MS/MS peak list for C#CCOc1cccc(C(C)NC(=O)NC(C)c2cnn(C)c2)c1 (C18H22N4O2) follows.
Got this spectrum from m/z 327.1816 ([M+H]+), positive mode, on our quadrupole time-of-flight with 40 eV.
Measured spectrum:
strong (>30%): 109.076 [C6H9N2+]
medium (5-30%): 83.061 [C4H7N2+] 91.054 [C7H7+] 110.072 [C5H8N3+] 124.087 [C6H10N3+] 136.076 [C8H10NO+] 152.082 [C7H10N3O+]
weak (<5%): 82.065 144.058 159.081 [C11H11O+]
Ion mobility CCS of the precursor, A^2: 170.7
